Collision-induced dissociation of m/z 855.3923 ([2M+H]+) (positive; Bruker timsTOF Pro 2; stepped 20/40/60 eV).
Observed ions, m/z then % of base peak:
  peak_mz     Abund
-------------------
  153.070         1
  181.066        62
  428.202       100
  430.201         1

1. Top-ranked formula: C23H29N3O3S
2. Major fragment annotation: 181.066 C13H9O+
3. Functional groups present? amide, sulfonamide, benzene ring, piperazine
4. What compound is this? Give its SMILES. C1CN(C(=O)c2ccc(-c3ccccc3)cc2)CCN1S(=O)(=O)N1CCCCCC1
